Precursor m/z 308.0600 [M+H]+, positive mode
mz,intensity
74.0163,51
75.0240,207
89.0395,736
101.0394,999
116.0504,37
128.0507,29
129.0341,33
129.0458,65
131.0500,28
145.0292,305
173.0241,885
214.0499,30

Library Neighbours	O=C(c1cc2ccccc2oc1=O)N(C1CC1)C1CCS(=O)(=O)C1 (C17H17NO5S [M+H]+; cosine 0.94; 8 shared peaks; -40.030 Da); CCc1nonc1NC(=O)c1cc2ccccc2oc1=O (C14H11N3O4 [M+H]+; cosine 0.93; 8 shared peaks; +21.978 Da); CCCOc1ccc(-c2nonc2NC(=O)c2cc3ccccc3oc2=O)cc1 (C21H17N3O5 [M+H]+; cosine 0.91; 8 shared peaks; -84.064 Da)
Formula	C14H13NO5S
Precursor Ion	C14H14NO5S+
Fragments	173.0241 C10H5O3+; 145.0292 C9H5O2+; 101.0394 C8H5+
Smiles	O=C(NC1CCS(=O)(=O)C1)c1cc2ccccc2oc1=O
Instrument	Bruker timsTOF Pro 2
Collision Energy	60 eV
